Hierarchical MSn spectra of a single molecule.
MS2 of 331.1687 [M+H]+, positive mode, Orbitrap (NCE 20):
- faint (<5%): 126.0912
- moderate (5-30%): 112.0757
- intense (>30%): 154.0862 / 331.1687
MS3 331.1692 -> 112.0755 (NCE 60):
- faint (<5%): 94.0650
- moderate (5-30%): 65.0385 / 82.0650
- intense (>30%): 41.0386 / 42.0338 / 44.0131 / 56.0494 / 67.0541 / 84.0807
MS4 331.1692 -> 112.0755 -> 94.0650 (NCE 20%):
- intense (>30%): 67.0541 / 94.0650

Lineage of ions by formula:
C15H27N2O4S+ -(C9H17NO3S)-> C6H10NO+ -(H2O)-> C6H8N+
formula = C15H26N2O4S
smiles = CC(=O)N1CCCC(C(=O)N2CCC(C)(C)S(=O)(=O)CC2)C1
